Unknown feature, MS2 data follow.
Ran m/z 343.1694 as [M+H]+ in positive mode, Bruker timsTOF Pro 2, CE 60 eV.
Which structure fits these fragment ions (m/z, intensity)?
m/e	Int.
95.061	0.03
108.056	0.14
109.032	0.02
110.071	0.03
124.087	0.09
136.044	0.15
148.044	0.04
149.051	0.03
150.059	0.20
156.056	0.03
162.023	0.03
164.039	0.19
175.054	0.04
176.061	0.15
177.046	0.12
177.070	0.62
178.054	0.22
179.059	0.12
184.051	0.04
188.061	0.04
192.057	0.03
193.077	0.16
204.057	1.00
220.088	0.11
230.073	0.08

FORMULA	C17H19FN6O
SMILES	COc1cc2c(N3CCN(c4cc(C)[nH]n4)CC3)ncnc2cc1F
